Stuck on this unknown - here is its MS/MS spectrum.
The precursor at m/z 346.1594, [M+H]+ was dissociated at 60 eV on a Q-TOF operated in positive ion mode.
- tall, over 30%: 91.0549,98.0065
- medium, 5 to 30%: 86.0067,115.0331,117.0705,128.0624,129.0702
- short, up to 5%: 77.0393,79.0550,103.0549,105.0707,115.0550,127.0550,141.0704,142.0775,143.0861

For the [M+H]+ case the neutral comes to 346.1594 - 1.0073 = 345.1521 Da.
Formula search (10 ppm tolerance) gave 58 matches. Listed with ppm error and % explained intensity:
C11H23N9S2 +1.0 ppm, 98%
C18H23N3O2S +3.0 ppm, 100%
C13H24ClN7S +5.4 ppm, 98%
C15H21F2N3O4 +6.1 ppm, 98%
Equally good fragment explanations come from C18H23N3O2S and C11H23N9S2. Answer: C18H23N3O2S, with +3.0 ppm error and RDBE 9.
Taking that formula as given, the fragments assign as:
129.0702 C10H9+, loss of C8H15N3O2S
128.0624 C10H8+, loss of C8H16N3O2S
98.0065 C4H4NS+, loss of C14H20N2O2
91.0549 C7H7+, loss of C11H17N3O2S; benzyl/tropylium
86.0067 C3H4NS+, loss of C15H20N2O2
The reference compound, O=C(NCc1nccs1)NC(c1ccccc1)C1(CO)CCCC1, has the formula C18H23N3O2S.
